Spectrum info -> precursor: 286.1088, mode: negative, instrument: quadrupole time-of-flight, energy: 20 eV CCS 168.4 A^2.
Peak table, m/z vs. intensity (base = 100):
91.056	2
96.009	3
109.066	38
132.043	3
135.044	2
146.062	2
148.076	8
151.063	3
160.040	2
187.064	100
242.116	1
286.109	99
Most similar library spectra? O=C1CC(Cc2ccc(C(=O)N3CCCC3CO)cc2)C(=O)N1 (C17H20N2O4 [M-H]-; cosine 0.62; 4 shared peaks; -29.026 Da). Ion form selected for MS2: [M-H]-. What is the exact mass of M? 287.1158. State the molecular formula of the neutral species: C16H17NO4. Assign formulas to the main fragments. 187.064 C11H9NO2-, 151.063 C8H9NO2-, 148.076 C9H10NO-, 109.066 C7H9O-. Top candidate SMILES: N(Cc1cccc(C(=O)O)c1)C(=O)CCc1ccc(C)o1. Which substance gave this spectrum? 3-{[3-(5-methylfuran-2-yl)propanamido]methyl}benzoic acid.
